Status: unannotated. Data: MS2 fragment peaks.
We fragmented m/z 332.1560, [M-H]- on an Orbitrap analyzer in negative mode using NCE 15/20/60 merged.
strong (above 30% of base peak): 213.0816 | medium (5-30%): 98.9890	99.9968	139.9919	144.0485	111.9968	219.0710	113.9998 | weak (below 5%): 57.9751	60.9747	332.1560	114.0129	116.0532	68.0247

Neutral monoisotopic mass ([M-H]-): 332.1560 + 1.0073 = 333.1633 Da
Mass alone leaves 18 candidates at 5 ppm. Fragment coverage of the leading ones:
C13H24FN5O2S -0.6 ppm, 100%
C14H28N3O2PS -2.1 ppm, 96%
C16H23N5OS +2.8 ppm, 100%
Parsimony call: C16H23N5OS (+2.8 ppm, RDBE 8) beats C13H24FN5O2S, which covers the fragments equally but needs more heteroatom kinds.
Major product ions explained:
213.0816 C8H13N4OS-, loss of C8H9N
144.0485 C6H10NOS-, loss of C10H12N4
139.9919 C4H2N3OS-, loss of C12H20N2
99.9968 C2H2N3S-, loss of C14H20N2O
98.9890 C2HN3S-, loss of C14H21N2O
Which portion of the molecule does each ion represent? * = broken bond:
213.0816 *n1cnnc1SCC(=O)NC(C)(C)C
144.0485 *SCC(=O)NC(C)(C)C
139.9919 *C(=O)CSc1nncn1*
99.9968 *Sc1nncn1*
Formula C16H23N5OS - structure Cc1ccc(CNn2cnnc2SCC(=O)NC(C)(C)C)cc1.
